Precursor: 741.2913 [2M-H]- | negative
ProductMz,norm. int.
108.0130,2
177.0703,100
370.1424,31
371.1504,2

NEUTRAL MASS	371.1490
FORMULA	C14H24F3N3O3S
FRAGMENTS	177.0703 C6H13N2O2S-
SMILES	O=S(=O)(NCC)C1CCN(C(=O)NCC2(C(F)(F)F)CCCC2)C1
NAME	3-(ethylsulfamoyl)-N-{[1-(trifluoromethyl)cyclopentyl]methyl}pyrrolidine-1-carboxamide
INSTRUMENT	Bruker timsTOF Pro 2
COLLISION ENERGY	40 eV
CCS	251.0
